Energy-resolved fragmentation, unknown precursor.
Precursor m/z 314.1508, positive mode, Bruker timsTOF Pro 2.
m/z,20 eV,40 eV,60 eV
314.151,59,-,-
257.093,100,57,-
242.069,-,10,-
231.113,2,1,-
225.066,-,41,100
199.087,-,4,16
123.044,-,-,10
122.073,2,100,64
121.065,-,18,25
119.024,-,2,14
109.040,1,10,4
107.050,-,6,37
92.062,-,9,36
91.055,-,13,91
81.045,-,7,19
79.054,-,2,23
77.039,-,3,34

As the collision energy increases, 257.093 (C14H13N2O3+) gives way to 225.066 (C13H9N2O2+) as the dominant ion.
Ion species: [M+H]+
Q: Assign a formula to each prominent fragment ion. 257.093 C14H13N2O3+, 225.066 C13H9N2O2+, 199.087 C12H11N2O+, 122.073 C6H8N3+, 121.065 C8H9O+, 119.024 C6H3N2O+, 109.040 C5H5N2O+, 107.050 C7H7O+
Give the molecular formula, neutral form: C17H19N3O3
Tentative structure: O=C(NCC=C)Nc1ccc(Oc2ccc(C)cc2OC)nc1
